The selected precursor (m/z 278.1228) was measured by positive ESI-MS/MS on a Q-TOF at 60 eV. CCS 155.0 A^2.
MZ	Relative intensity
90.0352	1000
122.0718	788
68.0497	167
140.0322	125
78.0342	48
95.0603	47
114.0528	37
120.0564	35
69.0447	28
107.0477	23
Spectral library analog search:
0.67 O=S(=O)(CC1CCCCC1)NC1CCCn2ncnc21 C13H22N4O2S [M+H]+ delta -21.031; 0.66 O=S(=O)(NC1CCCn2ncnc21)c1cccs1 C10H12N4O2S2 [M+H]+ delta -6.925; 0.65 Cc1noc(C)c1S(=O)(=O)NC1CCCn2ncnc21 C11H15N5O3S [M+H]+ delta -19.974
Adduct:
[M+H]+
Proposed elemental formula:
C10H14F3N5O
Peak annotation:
140.0322 C4H5F3NO+; 122.0718 C6H8N3+; 68.0497 C4H6N+
What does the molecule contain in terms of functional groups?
urea, trifluoromethyl
Resolved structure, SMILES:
CN(CC(F)(F)F)C(=O)NC1CCCn2ncnc21
